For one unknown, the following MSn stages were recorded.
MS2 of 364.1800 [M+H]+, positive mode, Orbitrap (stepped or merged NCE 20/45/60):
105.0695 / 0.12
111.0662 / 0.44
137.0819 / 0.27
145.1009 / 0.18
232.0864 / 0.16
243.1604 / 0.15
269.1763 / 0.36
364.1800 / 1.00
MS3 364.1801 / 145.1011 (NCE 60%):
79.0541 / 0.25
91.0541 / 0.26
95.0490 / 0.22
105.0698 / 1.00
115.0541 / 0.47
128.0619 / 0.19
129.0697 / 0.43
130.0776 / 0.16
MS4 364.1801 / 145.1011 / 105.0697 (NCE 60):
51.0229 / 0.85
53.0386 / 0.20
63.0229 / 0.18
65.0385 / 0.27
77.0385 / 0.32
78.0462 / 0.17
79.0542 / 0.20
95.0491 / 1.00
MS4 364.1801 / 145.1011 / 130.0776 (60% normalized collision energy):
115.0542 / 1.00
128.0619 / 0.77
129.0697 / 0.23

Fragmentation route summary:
C17H26N5O2S+, minus C6H13N5O2S gives C11H13+, minus C3H4 gives C8H9+
C17H26N5O2S+, minus C6H13N5O2S gives C11H13+, minus CH3 gives C10H10+
{"formula": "C17H25N5O2S", "smiles": "Cc1ccc(C2CCN(c3nnc(C(C)NS(C)(=O)=O)n3C)C2)cc1"}
